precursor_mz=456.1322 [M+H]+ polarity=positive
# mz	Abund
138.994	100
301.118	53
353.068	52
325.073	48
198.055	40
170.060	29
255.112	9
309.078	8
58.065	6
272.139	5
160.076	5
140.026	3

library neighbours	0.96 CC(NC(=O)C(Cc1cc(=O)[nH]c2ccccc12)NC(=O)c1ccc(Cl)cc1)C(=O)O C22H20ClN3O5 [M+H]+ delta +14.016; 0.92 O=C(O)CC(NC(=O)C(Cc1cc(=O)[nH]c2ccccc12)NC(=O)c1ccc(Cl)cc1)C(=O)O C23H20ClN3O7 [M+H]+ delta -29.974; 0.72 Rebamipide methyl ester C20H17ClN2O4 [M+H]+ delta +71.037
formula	C23H22ClN3O5
smiles	CCC(NC(=O)C(Cc1cc(=O)[nH]c2ccccc12)NC(=O)c1ccc(Cl)cc1)C(=O)O
instrument	Orbitrap ID-X
collision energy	NCE 30%
